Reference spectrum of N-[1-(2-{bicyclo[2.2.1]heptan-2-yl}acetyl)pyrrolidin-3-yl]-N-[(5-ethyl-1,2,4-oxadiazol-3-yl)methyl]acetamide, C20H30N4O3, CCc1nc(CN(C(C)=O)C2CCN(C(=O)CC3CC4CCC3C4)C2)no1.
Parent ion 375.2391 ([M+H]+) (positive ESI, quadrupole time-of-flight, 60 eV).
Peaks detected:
Abundant: 67.0544 [C5H7+] 68.0495 [C4H6N+] 70.0653 [C4H8N+] 82.0652 [C5H8N+] 95.0857 [C7H11+] 99.0919 [C5H11N2+] 109.1014 [C8H13+] | Less abundant: 197.1406 [C9H17N4O+]
Ion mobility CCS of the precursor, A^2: 197.2
